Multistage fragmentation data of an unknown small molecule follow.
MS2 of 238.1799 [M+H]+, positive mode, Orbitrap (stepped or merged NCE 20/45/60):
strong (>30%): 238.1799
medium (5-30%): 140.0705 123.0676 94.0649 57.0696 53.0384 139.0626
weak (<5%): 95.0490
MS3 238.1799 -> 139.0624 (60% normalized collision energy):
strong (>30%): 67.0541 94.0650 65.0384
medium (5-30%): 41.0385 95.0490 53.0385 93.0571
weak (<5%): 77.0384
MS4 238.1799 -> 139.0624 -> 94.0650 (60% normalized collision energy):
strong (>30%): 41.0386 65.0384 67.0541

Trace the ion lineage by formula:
C14H24NO2+ -(C7H15)-> C7H9NO2+ -(CHO2)-> C6H8N+
{"formula": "C14H23NO2", "smiles": "Cc1cc(CC(C)CC(C)(C)C)n(O)c(=O)c1", "name": "Piroctone"}
